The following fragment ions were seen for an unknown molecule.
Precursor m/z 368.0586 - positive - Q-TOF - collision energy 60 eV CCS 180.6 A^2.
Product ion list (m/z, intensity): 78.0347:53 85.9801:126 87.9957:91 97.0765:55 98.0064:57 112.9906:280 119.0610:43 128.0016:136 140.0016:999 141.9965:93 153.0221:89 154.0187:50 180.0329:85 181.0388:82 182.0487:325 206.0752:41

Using [M+H]+, the arithmetic 368.0586 - 1.0073 gives 367.0513 Da for M.
Elemental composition C14H14ClN5O3S (+2.0 ppm, RDBE 10), picked from 142 formulas within 10 ppm.
Which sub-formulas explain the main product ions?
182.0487 C8H9ClN3+, loss of C6H6N2O3S
153.0221 C7H6ClN2+, loss of C7H9N3O3S
140.0016 C5H3ClN3+, loss of C9H12N2O3S
128.0016 C4H3ClN3+, loss of C10H12N2O3S
112.9906 C4H2ClN2+, loss of C10H13N3O3S
Interpreted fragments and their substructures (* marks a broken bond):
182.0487 *c1nc(N2CCCC2)ncc1Cl
112.9906 *c1ncc(Cl)c(*)n1
Confirmed: O=C(O)c1csc(CNC(=O)c2nc(N3CCCC3)ncc2Cl)n1 (C14H14ClN5O3S).
